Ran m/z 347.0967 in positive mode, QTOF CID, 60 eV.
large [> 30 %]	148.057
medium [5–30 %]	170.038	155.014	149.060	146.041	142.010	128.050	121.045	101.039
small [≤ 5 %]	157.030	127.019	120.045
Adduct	[M+H]+
Neutral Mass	346.0884
Precursor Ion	C18H17ClFN2O2+
Fragments	157.030 C10H5O2+, 148.057 C9H7FN+, 146.041 C9H5FN+
Formula	C18H16ClFN2O2
Rdbe	11
Groups	amide, methoxy, benzene ring, indole, aryl fluoride, aryl chloride
Smiles	CN(C(=O)Cc1c[nH]c2cc(F)ccc12)c1ccc(OC)c(Cl)c1
